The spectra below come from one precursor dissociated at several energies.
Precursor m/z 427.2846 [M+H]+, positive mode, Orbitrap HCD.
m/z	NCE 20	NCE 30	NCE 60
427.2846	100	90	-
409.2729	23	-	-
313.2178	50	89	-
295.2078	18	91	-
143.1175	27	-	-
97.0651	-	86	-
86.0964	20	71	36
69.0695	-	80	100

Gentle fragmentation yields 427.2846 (C27H39O4+) as the main ion, while stronger fragmentation makes 69.0695 (C5H9+) the main ion.
- MS2 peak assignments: 409.2729 C27H37O3+, 313.2178 C21H29O2+, 295.2078 C21H27O+, 97.0651 C6H9O+, 69.0695 C5H9+
- So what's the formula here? C27H38O4
- What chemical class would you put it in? Prenol lipids
- Title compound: (25R)-Spirost-4-ene-3,12-dione
- What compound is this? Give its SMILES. CC1CCC2(OC1)OC1CC3C4CCC5=CC(=O)CCC5(C)C4CC(=O)C3(C)C1C2C
- In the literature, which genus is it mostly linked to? Tribulus
